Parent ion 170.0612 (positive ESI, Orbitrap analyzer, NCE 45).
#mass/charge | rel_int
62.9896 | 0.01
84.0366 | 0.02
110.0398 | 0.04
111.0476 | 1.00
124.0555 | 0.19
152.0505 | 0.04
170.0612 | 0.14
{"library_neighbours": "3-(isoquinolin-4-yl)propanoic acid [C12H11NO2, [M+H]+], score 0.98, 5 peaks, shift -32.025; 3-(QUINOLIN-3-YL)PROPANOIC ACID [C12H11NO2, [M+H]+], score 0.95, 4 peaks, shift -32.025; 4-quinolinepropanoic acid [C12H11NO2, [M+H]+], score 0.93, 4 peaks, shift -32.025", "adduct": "[M+H]+", "formula": "C8H8FNO2", "groups": "carboxylic acid, pyridine, aryl fluoride", "name": "3-(5-fluoropyridin-3-yl)propanoic acid", "smiles": "O=C(O)CCc1cncc(F)c1"}
